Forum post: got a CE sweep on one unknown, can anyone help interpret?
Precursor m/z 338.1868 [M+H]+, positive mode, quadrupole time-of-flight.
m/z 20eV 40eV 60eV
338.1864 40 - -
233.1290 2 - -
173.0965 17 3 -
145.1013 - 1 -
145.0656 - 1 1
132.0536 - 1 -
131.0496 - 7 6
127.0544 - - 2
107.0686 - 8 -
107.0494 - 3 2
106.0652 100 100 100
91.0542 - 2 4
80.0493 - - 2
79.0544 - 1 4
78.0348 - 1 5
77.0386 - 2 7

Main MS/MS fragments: 173.0965 C12H13O+, 106.0652 C7H8N+. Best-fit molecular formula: C20H23N3O2. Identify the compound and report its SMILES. O=C(NCCc1ccncc1)NC1CC2(CCC2)Oc2ccccc21.
